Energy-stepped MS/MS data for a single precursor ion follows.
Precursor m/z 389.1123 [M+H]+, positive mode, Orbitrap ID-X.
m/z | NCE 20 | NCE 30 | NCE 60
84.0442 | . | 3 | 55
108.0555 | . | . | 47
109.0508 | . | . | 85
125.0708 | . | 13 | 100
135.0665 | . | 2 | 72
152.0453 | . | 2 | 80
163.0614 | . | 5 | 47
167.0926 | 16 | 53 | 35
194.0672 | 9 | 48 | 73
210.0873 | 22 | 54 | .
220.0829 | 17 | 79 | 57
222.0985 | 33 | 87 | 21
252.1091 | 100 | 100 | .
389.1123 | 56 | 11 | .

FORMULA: C17H17ClN6O3
SMILES: n1nc2n(CCOC)c3c(=O)n(C)c(=O)n(C)c3n2c1-c1ccc(Cl)cc1
